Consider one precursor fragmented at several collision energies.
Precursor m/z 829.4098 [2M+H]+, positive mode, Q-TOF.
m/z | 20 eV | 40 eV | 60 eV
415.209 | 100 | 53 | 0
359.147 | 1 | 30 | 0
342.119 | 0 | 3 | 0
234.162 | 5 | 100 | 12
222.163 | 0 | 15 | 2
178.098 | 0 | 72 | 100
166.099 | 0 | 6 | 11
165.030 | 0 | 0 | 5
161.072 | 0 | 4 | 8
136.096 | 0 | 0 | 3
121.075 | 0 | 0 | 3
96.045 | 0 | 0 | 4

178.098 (C9H12N3O+) becomes the base peak at high energy, while 415.209 (C20H27N6O4+) holds that role at low energy.
1. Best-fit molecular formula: C20H26N6O4
2. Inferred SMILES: Cc1ncc([N+](=O)[O-])cc1C(=O)NCC1CC(=O)N(C(C)(C)C)C1c1cnn(C)c1
